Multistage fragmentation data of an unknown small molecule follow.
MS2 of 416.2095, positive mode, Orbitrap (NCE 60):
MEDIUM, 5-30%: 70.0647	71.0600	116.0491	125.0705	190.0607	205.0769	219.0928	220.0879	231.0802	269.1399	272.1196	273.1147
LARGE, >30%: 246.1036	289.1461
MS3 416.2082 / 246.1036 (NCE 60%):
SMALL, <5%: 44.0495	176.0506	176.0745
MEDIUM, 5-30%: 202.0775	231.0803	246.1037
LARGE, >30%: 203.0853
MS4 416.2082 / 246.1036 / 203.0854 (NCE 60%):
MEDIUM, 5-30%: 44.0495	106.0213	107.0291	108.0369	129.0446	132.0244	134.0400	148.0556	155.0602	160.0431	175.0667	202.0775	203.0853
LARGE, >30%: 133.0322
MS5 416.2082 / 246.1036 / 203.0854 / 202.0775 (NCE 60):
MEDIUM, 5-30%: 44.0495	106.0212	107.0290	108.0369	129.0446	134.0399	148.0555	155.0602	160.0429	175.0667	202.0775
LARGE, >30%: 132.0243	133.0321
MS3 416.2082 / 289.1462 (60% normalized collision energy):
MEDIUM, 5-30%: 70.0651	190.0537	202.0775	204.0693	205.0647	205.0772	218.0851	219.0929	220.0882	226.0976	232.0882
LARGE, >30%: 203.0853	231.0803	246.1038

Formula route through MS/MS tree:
C21H27FN5O3+, minus C8H14N2O2 gives C13H13FN3O+, minus C2H3O gives C11H10FN3+, minus H gives C11H9FN3+
C21H27FN5O3+, minus C6H9NO2 gives C15H18FN4O+
- Ion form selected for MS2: [M+H]+
- Based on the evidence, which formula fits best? C21H26FN5O3
- Annotated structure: COc1ccc(-c2ncnc(N3CCN(C(=O)NC4CCOCC4)CC3)c2F)cc1
